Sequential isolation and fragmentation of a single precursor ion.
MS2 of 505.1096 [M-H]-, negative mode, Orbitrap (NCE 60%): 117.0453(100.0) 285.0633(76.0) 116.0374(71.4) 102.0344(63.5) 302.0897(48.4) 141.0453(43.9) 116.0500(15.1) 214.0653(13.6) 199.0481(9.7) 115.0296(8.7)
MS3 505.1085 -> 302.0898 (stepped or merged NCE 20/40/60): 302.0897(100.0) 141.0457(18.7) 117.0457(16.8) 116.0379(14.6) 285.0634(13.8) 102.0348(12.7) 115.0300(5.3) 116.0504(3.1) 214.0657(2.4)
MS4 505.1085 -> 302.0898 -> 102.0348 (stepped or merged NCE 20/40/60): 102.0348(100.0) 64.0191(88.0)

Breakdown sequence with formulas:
C24H15F6N4O2- -(C8H4F3NO2)-> C16H11F3N3- -(C9H7F3N2)-> C7H4N-
Formula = C24H16F6N4O2
Smiles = N#Cc1ccc(CC(=NNC(=O)Nc2ccc(OC(F)(F)F)cc2)c2cccc(C(F)(F)F)c2)cc1
Name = Metaflumizone
